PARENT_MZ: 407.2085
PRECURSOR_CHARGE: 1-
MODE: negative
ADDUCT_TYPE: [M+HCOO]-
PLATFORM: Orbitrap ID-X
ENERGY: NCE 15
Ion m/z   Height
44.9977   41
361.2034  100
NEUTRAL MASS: 362.2107
FORMULA: C22H26N4O
FRAGMENTS: 361.2034 C22H25N4O-
NEUTRAL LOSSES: CH2O2 (formic acid from the adduct) to 361.2034
SMILES: O=C(c1ccnn1C1CCCC1)N1CCC(c2c[nH]c3ccccc23)CC1
